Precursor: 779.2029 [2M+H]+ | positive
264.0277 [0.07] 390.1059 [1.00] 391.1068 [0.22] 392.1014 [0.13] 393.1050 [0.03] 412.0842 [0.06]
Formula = C17H19N5O2S2
Instrument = Bruker timsTOF Pro 2
Collision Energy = 20 eV
Ccs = 263.5
